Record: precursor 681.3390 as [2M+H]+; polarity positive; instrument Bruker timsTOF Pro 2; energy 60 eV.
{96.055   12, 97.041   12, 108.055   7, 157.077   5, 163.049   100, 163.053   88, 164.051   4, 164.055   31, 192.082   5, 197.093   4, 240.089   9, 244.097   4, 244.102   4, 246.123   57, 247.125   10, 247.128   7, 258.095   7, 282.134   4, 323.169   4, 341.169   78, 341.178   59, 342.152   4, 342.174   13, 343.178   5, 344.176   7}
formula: C17H20N6O2
fragments: 282.134 C15H16N5O+; 246.123 C13H16N3O2+; 157.077 C10H9N2+; 108.055 C5H6N3+; 96.055 C4H6N3+
smiles: CNC(=O)c1ccc(C(=O)N2CCC(Nc3cccnn3)CC2)cn1
